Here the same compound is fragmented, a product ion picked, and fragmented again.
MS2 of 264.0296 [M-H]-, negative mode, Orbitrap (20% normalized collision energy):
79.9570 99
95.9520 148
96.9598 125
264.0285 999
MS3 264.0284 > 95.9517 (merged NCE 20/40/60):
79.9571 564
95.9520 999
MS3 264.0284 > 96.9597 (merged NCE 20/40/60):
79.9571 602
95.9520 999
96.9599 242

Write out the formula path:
C7H10N3O6S- -(C7H10N3O2)-> O4S-
C7H10N3O6S- -(C7H9N3O2)-> HO4S-
{"formula": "C7H11N3O6S", "smiles": "NC(=O)C1CCC2CN1C(=O)N2OS(=O)(=O)O", "name": "Avibactam"}
